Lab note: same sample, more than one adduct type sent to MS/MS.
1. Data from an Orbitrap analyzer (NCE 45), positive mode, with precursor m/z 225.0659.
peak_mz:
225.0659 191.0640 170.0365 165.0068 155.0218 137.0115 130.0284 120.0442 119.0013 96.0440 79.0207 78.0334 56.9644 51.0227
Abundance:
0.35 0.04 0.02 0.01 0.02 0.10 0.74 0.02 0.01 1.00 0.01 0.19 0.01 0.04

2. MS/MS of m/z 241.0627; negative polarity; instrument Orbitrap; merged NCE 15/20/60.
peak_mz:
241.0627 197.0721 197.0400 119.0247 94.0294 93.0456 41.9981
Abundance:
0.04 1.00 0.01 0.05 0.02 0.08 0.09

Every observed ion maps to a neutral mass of 242.0692 from 225.0659 as [M+H-H2O]+; 242.0700 from 241.0627 as [M-H]-.
formula	C13H10N2O3
fragments	from the [M+H-H2O]+ precursor, 130.0284 C8H4NO+, 78.0334 C5H4N+
smiles	O=C(O)c1ccccc1C(=O)Nc1ccccn1
